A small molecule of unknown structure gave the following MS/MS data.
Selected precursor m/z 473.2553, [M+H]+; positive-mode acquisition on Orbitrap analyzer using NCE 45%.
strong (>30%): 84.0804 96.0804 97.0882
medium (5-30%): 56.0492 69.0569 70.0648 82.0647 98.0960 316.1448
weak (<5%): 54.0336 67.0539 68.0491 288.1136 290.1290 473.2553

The [M+H]+ assignment implies a neutral mass of 473.2553 - 1.0073 = 472.2480 Da.
Formula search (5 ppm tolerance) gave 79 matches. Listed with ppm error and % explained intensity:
C22H37ClF4N2O2 +0.1 ppm, 100%
C17H37FN6O6S +0.2 ppm, 100%
C15H31F3N10O4 -0.3 ppm, 100%
C28H32N4O3 +1.2 ppm, 100%
C26H37N2O4P -2.3 ppm, 100%
Result: C28H32N4O3 (+1.2 ppm, RDBE 15). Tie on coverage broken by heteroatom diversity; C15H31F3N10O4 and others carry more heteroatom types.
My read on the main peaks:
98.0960 C6H12N+, loss of C22H21N3O3
97.0882 C6H11N+, loss of C22H22N3O3
96.0804 C6H10N+, loss of C22H23N3O3
84.0804 C5H10N+, loss of C23H23N3O3
82.0647 C5H8N+, loss of C23H25N3O3
Predicted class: Phenol ethers
It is Pacritinib, C28H32N4O3; SMILES string C1=CCOCc2cc(ccc2OCCN2CCCC2)Nc2nccc(n2)-c2cccc(c2)COC1.
